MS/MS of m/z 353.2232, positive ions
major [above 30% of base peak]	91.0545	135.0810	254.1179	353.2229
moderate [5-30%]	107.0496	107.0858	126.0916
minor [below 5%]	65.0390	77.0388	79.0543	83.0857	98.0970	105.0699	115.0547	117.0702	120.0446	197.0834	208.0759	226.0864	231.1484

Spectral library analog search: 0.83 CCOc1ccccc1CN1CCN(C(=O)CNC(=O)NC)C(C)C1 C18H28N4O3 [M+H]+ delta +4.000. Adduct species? [M+H]+. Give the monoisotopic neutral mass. 352.2151. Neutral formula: C22H28N2O2. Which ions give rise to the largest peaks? 254.1179 C16H16NO2+, 135.0810 C9H11O+, 91.0545 C7H7+. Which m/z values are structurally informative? 91.0545 = benzyl/tropylium, 77.0388 = phenyl. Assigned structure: CCOc1ccccc1CNc1ccc(C(=O)N2CCCCCC2)cc1. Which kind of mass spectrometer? Bruker timsTOF Pro 2. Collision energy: 20/40/60 eV combined. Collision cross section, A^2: 195.7.
